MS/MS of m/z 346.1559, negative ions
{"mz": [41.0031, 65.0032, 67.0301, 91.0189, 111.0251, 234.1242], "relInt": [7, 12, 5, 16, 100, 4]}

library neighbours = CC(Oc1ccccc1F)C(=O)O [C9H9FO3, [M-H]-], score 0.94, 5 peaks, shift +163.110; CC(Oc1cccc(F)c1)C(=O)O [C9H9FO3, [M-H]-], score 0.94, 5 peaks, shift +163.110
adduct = [M-H]-
formula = C18H22FN3O3
fragments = 111.0251 C6H4FO-; 91.0189 C6H3O-; 67.0301 C3H3N2-; 65.0032 C4HO-; 41.0031 C2HO-
name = rac-3-(2-fluorophenoxy)-N-[(1R,2R)-2-hydroxy-4-[(1H-imidazol-1-yl)methyl]cyclopentyl]propanamide
smiles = O=C(CCOc1ccccc1F)NC1CC(Cn2ccnc2)CC1O
instrument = Orbitrap ID-X, MSn scans merged into one pseudo-MS2
collision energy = stepped or merged NCE 15/20/40/60
